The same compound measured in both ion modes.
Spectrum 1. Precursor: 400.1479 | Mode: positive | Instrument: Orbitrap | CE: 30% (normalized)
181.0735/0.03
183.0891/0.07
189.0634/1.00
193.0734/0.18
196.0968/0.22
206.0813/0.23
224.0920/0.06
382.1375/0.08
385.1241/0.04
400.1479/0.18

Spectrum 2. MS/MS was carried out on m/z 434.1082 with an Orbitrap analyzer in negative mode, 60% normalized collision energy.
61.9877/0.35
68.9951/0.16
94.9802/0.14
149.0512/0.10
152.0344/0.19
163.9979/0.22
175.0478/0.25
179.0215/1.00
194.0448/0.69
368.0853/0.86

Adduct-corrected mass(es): 399.1406 from 400.1479 as [M+H]+; 399.1388 from 434.1082 as [M+Cl]-.
Write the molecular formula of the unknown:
C18H20F3N3O4
Annotated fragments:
from the [M+Cl]- precursor, 368.0853 C16H13F3N3O4-; 194.0448 C9H8NO4-; 175.0478 C7H6F3N2-; 149.0512 C8H6FN2-; 68.9951 CF3-
Inferred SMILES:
c1c(NC(=O)Cn2nc(C(F)(F)F)c3c2CCC3)cc(OC)c(OC)c1OC
